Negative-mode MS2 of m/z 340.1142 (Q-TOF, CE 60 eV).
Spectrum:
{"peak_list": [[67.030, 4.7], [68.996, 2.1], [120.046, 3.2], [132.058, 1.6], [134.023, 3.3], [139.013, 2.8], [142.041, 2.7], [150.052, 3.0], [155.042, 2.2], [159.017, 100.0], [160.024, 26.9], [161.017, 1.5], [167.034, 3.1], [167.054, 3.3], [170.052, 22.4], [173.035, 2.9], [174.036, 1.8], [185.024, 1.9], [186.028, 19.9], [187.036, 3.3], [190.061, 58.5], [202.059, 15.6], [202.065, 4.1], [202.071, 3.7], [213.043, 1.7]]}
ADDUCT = [M-H]-
NEUTRAL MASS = 341.1212
CANDIDATE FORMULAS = C13H14F3N7O (+0.8 ppm), C13H25FNO4PS (-3.3 ppm), C15H17F2N3O4 (+8.1 ppm), C13H19F4N3OS (+8.7 ppm), C11H22ClFN5O2P (+9.1 ppm); 65 CHNOPSFCl formulas within 10 ppm
FORMULA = C13H14F3N7O
FRAGMENTS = 202.059 C8H7F3N3-, 190.061 C7H7F3N3-, 186.028 C7H3F3N3-, 170.052 C7H6F2N3-, 159.017 C6H2F3N2-
GROUPS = lactam, pyrimidine, trifluoromethyl
SMILES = N1CCn2c(CN(C)c3nc(C)cc(C(F)(F)F)n3)nnc2C1=O
